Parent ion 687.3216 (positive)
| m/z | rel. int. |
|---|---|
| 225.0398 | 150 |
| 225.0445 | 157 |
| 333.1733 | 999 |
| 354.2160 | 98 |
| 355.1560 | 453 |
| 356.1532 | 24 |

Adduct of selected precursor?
[2M+Na]+
Q: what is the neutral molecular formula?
C17H21FN4O2
MS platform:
Bruker timsTOF Pro 2
CE:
20 eV
CCS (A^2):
245.8
